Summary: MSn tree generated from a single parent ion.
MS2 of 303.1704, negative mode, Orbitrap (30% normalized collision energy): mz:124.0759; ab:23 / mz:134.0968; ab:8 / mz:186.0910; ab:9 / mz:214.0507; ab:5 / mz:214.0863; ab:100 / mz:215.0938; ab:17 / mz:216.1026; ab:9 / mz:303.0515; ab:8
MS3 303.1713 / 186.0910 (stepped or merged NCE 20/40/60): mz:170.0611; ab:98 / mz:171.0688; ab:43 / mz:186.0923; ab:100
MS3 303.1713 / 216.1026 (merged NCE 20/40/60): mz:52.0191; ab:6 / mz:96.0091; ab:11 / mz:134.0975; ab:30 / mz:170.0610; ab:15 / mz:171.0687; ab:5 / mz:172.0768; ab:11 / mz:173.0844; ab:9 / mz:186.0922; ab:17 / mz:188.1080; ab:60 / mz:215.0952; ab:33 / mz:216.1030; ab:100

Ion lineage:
C17H23N2O3-, minus C5H11NO2 gives C12H12NO-
C17H23N2O3-, minus C4H9NO gives C13H14NO2-
What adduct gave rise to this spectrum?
[M-H]-
Formula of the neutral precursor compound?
C17H24N2O3
Enter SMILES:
CCN1CCOC(CC(=O)Nc2ccc(C(C)C)cc2)C1=O
